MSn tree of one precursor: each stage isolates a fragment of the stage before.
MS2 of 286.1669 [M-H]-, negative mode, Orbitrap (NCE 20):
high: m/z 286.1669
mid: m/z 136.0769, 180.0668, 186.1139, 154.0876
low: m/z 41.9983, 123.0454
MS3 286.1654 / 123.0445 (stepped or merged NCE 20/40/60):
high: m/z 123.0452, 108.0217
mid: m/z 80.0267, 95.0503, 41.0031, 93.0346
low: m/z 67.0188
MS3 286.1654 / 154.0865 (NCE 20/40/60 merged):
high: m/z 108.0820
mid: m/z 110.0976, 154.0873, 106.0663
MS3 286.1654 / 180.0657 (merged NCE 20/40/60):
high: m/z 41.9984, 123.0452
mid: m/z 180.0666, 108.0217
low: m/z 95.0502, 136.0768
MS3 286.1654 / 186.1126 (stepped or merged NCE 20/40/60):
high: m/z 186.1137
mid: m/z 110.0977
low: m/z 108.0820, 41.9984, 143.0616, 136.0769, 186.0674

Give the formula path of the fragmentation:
C14H24NO5-, minus C7H17NO3 gives C7H7O2-
C14H24NO5-, minus C6H12O3 gives C8H12NO2-
C14H24NO5-, minus C5H14O2 gives C9H10NO3-
C14H24NO5-, minus C5H8O2 gives C9H16NO3-
formula: C14H25NO5
smiles: COC(C(C)C(=O)O)C1CCCN1C(=O)OC(C)(C)C
